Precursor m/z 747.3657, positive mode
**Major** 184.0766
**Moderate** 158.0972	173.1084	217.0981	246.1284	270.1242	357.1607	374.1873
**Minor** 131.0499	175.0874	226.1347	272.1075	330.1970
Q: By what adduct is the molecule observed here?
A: [2M+H]+
Q: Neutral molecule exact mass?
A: 373.1790
Q: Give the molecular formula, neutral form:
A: C23H23N3O2
Q: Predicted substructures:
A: amide, lactam, benzene ring
Q: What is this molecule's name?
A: 1-(1-methyl-5-phenyl-1H-pyrrole-2-carbonyl)-7-phenyl-1,4-diazepan-5-one
Q: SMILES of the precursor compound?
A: c1cccc(C2CC(=O)NCCN2C(=O)c2ccc(-c3ccccc3)n2C)c1
Q: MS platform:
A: Bruker timsTOF Pro 2
Q: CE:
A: 40 eV
Q: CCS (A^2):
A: 264.5
